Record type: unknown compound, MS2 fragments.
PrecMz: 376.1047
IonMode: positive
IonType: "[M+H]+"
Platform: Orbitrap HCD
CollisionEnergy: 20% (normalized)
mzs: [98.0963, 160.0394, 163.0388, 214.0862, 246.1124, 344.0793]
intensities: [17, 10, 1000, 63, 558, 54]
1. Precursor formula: C18H19ClN3O4+
2. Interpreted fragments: 344.0793 C17H15ClN3O3+, 246.1124 C14H16NO3+, 214.0862 C13H12NO2+, 163.0388 C9H7O3+
3. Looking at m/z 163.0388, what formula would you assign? C9H7O3+
4. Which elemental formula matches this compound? C18H18ClN3O4
5. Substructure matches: ester, amide, methoxy, benzene ring, piperidine, pyrimidine, aryl chloride
6. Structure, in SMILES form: O(C)C(=O)c1ccccc1C(=O)N1CCCC(Oc2ncc(Cl)cn2)C1
